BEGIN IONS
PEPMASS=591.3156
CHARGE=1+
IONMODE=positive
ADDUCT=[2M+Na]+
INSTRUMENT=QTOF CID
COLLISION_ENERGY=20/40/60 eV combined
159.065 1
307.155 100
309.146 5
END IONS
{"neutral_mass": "284.1637", "formula": "C16H20N4O", "smiles": "NCc1ccc2nc(C(=O)N3CC4CCC3CC4)cn2c1"}
